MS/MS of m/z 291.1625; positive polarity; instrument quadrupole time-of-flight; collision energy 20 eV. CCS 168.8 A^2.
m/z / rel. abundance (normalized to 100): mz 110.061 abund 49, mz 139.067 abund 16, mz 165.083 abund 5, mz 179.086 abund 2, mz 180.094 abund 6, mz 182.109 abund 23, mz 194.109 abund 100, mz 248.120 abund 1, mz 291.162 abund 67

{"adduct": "[M+H]+", "neutral_mass": "290.1543", "precursor_ion": "C15H20FN4O+", "fragments": "194.109 C10H13FN3+; 182.109 C9H13FN3+; 110.061 C6H8NO+", "formula": "C15H19FN4O", "rdbe": "8", "groups": "tertiary amine; pyridine; piperazine; aryl fluoride", "smiles": "n1c(CN2CCN(c3ccc(F)cn3)CC2)oc(C)c1C"}
